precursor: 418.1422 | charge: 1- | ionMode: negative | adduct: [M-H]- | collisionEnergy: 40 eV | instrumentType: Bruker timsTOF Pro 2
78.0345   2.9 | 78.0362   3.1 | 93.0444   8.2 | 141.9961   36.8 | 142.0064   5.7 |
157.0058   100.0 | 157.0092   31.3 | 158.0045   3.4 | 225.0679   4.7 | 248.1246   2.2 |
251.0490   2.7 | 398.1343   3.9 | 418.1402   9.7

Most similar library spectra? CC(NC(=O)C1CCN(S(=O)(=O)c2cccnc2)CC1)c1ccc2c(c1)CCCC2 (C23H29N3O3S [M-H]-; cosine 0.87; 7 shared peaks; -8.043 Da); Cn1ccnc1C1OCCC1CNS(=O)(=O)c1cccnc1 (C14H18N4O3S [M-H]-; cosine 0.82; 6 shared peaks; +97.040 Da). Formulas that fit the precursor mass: C18H24F3N3O3S (+1.0 ppm), C26H23F2NS (-5.8 ppm), C21H21N7OS (-8.0 ppm); 153 CHNOPSFCl formulas within 10 ppm. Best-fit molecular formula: C18H24F3N3O3S. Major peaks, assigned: 398.1343 C18H22F2N3O3S-; 141.9961 C5H4NO2S-. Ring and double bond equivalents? 7. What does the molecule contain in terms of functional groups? amide, sulfonamide, pyridine, piperidine, trifluoromethyl. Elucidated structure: O=C(NC1CCC(C(F)(F)F)CC1)C1CCN(S(=O)(=O)c2cccnc2)CC1.
